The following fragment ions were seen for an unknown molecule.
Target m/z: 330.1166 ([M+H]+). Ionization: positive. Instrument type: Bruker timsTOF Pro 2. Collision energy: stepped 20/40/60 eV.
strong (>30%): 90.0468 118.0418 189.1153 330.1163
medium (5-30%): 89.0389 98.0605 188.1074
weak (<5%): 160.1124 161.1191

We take [M+H]+, so the intact neutral weighs 330.1166 - 1.0073 = 329.1093 Da.
Taking C18H19NO3S from the 57 candidates at 10 ppm (+2.3 ppm error, RDBE 10).
Product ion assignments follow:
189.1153 C12H15NO+, loss of C6H5O2S
188.1074 C12H14NO+, loss of C6H6O2S
118.0418 C8H6O+, loss of C10H14NO2S
90.0468 C7H6+, loss of C11H14NO3S
89.0389 C7H5+, loss of C11H15NO3S
Note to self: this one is O=C(c1ccc(CS(=O)(=O)c2ccccc2)cc1)N1CCCC1, C18H19NO3S.
